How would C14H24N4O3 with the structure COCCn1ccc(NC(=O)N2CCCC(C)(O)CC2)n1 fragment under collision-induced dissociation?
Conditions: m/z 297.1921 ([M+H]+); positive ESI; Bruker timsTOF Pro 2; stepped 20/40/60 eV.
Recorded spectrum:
strong (>30%): 279.1822 [C14H23N4O2+] 297.1925 [C14H25N4O3+] 168.0779 [C7H10N3O2+] 112.1132 [C7H14N+]
medium (5-30%): 136.0518 [C6H6N3O+] 95.0865 [C7H11+] 185.1047 [C7H13N4O2+] 142.0986 [C6H12N3O+]
